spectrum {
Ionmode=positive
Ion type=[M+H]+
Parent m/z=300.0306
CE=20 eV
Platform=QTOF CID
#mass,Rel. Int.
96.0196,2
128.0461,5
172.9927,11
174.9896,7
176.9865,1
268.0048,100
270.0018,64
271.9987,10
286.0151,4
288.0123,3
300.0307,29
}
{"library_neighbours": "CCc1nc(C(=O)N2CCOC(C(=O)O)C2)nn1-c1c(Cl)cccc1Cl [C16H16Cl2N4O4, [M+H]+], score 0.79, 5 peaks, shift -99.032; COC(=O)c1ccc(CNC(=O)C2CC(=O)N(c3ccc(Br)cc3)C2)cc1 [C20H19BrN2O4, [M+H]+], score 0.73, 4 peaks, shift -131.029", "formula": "C12H11Cl2N3O2", "fragments": "268.0048 C11H8Cl2N3O+, 172.9927 C8H7Cl2+, 128.0461 C4H6N3O2+", "smiles": "COC(=O)c1ncn(CCc2cc(Cl)cc(Cl)c2)n1", "name": "methyl 1-[2-(3,5-dichlorophenyl)ethyl]-1H-1,2,4-triazole-3-carboxylate"}
